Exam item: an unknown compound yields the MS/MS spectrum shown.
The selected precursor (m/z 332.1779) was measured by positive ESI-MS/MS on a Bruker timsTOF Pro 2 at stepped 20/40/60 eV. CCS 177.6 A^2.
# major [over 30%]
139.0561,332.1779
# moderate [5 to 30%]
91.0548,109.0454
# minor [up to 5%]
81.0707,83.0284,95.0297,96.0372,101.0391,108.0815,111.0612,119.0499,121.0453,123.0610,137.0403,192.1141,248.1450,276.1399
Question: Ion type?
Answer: [M+H]+
Question: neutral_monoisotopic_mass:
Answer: 331.1696
Question: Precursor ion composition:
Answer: C18H23FN3O2+
Question: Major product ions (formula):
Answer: 139.0561 C8H8FO+, 123.0610 C8H8F+, 109.0454 C7H6F+, 95.0297 C6H4F+, 91.0548 C7H7+
Question: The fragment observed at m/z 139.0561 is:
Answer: C8H8FO+
Question: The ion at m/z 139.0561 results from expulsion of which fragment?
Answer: C10H15N3O
Question: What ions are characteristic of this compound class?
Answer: 109.0454 = fluorobenzyl, 91.0548 = benzyl/tropylium
Question: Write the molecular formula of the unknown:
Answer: C18H22FN3O2
Question: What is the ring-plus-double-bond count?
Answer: 9
Question: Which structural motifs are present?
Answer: alcohol, tertiary amine, benzene ring, pyrrolidine, aryl fluoride
Question: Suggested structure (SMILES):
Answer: C1CCC2(c3nc(C)no3)CN(Cc3cc(CO)ccc3F)CC12
